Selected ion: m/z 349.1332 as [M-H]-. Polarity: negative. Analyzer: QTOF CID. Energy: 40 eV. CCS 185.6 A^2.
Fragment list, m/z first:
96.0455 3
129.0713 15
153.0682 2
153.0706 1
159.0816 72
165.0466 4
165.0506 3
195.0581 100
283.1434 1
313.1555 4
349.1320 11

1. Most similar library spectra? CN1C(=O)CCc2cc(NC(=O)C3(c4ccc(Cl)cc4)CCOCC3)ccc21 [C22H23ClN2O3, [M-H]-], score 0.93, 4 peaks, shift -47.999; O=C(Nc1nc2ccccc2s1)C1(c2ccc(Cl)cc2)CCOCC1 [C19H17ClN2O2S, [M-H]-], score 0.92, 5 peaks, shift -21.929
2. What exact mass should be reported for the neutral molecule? 350.1397
3. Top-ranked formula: C18H23ClN2O3
4. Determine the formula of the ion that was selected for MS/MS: C18H22ClN2O3-
5. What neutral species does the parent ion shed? ClH (hydrogen chloride) to 313.1555
6. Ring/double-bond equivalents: 8
7. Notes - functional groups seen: amide, lactam, benzene ring, aryl chloride
8. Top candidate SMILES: O=C1CCCC(C(=O)NCC2(c3ccc(Cl)cc3)CCOCC2)N1
9. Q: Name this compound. (2R)-N-{[4-(4-chlorophenyl)oxan-4-yl]methyl}-6-oxopiperidine-2-carboxamide
